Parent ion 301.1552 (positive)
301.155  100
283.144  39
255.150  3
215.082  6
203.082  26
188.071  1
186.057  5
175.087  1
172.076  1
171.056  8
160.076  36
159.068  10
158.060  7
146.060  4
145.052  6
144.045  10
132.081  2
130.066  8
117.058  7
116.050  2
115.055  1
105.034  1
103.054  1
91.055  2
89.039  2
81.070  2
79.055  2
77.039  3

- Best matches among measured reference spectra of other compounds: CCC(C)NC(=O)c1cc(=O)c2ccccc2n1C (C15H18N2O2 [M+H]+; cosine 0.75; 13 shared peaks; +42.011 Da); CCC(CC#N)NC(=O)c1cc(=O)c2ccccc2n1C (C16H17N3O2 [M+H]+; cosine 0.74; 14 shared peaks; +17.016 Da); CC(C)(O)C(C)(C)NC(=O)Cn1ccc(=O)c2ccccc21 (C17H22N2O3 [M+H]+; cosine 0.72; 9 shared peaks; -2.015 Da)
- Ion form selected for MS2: [M+H]+
- Possible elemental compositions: C12H23F3N2OS (-1.3 ppm), C17H20N2O3 (+1.8 ppm), C14H21FN2O4 (-2.0 ppm), C10H25FN4OS2 (+8.5 ppm); 33 CHNOPSFCl formulas within 10 ppm
- Based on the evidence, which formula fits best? C17H20N2O3
- What's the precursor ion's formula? C17H21N2O3+
- Assign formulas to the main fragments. 283.144 C17H19N2O2+, 203.082 C11H11N2O2+, 171.056 C10H7N2O+, 160.076 C10H10NO+, 159.068 C10H9NO+, 144.045 C9H6NO+, 130.066 C9H8N+, 117.058 C8H7N+
- Which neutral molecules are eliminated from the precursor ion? H2O (water) to 283.144
- Canonical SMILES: Cn1c(C(=O)NCC2(O)CCCC2)cc(=O)c2ccccc21
- State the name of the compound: N-[(1-hydroxycyclopentyl)methyl]-1-methyl-4-oxo-1,4-dihydroquinoline-2-carboxamide
- Instrument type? Bruker timsTOF Pro 2
- Energy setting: 20/40/60 eV combined
- Collision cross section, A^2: 174.4
